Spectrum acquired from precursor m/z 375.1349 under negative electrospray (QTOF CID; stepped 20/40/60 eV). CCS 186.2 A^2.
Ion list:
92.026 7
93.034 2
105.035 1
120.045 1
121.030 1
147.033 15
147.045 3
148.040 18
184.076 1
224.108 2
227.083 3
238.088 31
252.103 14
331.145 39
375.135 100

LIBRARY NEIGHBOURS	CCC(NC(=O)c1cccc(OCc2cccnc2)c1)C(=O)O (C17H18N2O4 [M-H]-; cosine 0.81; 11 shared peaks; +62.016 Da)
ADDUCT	[M-H]-
CANDIDATE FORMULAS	C22H20N2O4 (-0.3 ppm), C16H25ClF4O3 (-1.8 ppm), C21H23F2O2P (+4.8 ppm), C17H26FO6P (-7.8 ppm), C14H22ClF5N4 (-8.3 ppm); 109 CHNOPSFCl formulas within 10 ppm
FORMULA	C22H20N2O4
FRAGMENTS	331.145 C21H19N2O2-, 238.088 C15H12NO2-, 148.040 C8H6NO2-
NEUTRAL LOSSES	CO2 (carbon dioxide) to 331.145
NAME	(2R)-3-phenyl-2-({3-[(pyridin-3-yl)methoxy]phenyl}formamido)propanoic acid
SMILES	O=C(NC(Cc1ccccc1)C(=O)O)c1cccc(OCc2cccnc2)c1
